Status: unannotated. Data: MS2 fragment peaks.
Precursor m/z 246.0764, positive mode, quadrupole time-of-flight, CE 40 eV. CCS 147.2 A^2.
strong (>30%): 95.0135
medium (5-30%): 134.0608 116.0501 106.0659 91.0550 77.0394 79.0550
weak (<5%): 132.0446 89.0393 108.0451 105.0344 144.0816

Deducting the [M+H]+ adduct from the precursor gives 246.0764 - 1.0073 = 245.0691 Da.
A 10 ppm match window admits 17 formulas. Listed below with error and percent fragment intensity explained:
C13H11NO4 +1.3 ppm, 100%
C10H12FNO5 -3.4 ppm, 89%
C7H12N5O3P +5.5 ppm, 100%
C11H8FN5O -8.8 ppm, 100%
Fragment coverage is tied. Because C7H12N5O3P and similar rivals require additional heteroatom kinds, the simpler C13H11NO4 is chosen (+1.3 ppm; RDBE 9).
Reading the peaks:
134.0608 C8H8NO+, loss of C5H4O3
116.0501 C8H6N+, loss of C5H6O4
106.0659 C7H8N+, loss of C6H4O4
95.0135 C5H3O2+, loss of C8H9NO2
91.0550 C7H7+, loss of C6H5NO4
79.0550 C6H7+, loss of C7H5NO4
77.0394 C6H5+, loss of C7H7NO4; phenyl
Proposed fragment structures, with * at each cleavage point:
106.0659 *c1ccccc1N(*)C
95.0135 *C(=O)c1ccco1
79.0550 *c1ccccc1*
77.0394 *c1ccccc1*
Structure: CN(C(=O)c1ccco1)c1ccccc1C(=O)O (C13H11NO4).
